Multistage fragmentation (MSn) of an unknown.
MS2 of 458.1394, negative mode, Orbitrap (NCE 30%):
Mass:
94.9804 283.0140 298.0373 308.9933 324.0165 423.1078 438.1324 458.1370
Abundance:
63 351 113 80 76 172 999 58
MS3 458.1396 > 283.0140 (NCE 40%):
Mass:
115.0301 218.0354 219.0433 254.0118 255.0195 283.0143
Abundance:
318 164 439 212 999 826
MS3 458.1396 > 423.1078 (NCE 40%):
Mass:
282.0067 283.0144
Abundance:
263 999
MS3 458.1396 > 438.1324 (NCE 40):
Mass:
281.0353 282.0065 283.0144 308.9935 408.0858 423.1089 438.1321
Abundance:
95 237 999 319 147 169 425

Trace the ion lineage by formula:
C22H22ClFN5O3- -(CH4F)-> C21H18ClN5O3-
C22H22ClFN5O3- -(FH)-> C22H21ClN5O3-
State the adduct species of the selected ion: [M-H]-. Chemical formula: C22H23ClFN5O3. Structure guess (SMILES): c1(Nc2ncnc3cc(OC)c(OC(=O)N4CCN(C)CC4C)cc23)cccc(Cl)c1F.
